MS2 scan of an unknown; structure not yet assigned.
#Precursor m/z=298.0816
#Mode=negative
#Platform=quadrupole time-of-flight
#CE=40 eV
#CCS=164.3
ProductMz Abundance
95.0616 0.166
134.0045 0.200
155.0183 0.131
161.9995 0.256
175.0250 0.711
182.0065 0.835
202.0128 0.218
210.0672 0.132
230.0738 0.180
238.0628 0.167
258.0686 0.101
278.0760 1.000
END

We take [M-H]-, so the intact neutral weighs 298.0816 + 1.0073 = 299.0889 Da.
Note: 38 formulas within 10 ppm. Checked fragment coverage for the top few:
C14H16F2NO2P +0.7 ppm, 87%
C8H18FN5O2S2 +0.9 ppm, 86%
C13H12F3N3O2 +2.4 ppm, 90%
C8H13ClF3N7 +5.3 ppm, 90%
No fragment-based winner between C13H12F3N3O2 and C8H13ClF3N7; C13H12F3N3O2 is assigned (+2.4 ppm, RDBE 8).
Major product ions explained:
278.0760 C13H10F2N3O2-, loss of hydrogen fluoride (FH)
202.0128 C8H3F3NO2-, loss of C5H8N2
182.0065 C8H2F2NO2-, loss of C5H9FN2
175.0250 C7H4F3NO-, loss of C6H7N2O
161.9995 C8HFNO2-, loss of C5H10F2N2
Q: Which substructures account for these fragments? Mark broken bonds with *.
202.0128 *C(=O)Nc1ccc(O)c(C(F)(F)F)c1
175.0250 *Nc1ccc(O)c(C(F)(F)F)c1
Everything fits Cc1cc(C(=O)Nc2ccc(O)c(C(F)(F)F)c2)n(C)n1, a C13H12F3N3O2 molecule.
